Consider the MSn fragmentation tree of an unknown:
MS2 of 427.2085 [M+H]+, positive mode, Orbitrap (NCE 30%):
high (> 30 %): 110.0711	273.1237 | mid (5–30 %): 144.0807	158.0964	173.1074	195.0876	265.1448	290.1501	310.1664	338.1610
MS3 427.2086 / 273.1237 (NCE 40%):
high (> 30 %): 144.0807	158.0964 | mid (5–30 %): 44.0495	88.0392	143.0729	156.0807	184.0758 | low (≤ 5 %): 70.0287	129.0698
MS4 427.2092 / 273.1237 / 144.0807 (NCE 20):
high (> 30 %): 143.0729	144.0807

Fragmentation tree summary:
C21H27N6O4+, minus C6H10N4O gives C15H17N2O3+, minus C5H7NO3 gives C10H10N+
Question: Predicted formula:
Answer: C21H26N6O4
Question: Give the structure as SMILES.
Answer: C(=O)(O)C(C)NC(=O)C(Cc1c(C)[nH]c2ccccc12)NC(=O)C(N)Cc1cnc[nH]1
Question: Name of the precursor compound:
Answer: His-[D-2-ME-Trp]-Ala
